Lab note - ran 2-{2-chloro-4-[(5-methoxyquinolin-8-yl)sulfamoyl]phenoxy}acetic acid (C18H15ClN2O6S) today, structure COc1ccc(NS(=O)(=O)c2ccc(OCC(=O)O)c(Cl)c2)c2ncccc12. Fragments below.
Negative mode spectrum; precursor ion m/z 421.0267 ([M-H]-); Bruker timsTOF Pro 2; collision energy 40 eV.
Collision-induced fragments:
LARGE [over 30%]: 125.9873, 126.9952 [C6H4ClO-], 141.9823, 189.9490 [C6H3ClO3S-] | MEDIUM [5 to 30%]: 363.0200 [C16H12ClN2O4S-]
CCS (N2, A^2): 189.9
